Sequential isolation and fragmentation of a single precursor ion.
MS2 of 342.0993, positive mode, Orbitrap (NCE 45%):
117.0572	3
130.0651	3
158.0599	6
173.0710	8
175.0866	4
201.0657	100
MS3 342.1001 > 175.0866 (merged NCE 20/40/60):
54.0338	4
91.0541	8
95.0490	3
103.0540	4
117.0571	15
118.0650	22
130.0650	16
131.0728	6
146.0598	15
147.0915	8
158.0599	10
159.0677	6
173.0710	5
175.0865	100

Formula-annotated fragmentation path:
C18H17ClN3O2+ -(C8H6ClNO)-> C10H11N2O+
adduct: [M+H]+
formula: C18H16ClN3O2
smiles: O=C(NCc1ccc(Cl)cc1)NCc1ccc(-c2ccoc2)nc1
